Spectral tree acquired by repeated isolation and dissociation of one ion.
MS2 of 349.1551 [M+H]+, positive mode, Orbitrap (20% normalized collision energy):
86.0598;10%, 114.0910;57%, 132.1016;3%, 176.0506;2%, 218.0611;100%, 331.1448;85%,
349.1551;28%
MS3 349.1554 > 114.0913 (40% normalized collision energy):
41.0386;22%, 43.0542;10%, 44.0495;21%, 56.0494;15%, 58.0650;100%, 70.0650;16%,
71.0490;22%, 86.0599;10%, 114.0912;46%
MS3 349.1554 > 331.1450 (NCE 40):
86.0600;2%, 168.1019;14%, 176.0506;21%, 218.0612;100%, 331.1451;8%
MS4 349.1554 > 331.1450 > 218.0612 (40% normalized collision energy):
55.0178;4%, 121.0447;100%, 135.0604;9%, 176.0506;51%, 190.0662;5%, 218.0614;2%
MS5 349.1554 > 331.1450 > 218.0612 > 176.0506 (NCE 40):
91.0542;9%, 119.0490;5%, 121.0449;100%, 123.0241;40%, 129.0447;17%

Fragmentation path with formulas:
C18H22FN2O4+ -(C12H10FNO3)-> C6H12NO+
C18H22FN2O4+ -(H2O)-> C18H20FN2O3+ -(C6H11NO)-> C12H9FNO2+ -(C2H2O)-> C10H7FNO+
- Formula: C18H21FN2O4
- Canonical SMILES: O=C(CCc1ncc(-c2ccccc2F)o1)N1CCOCC1CCO
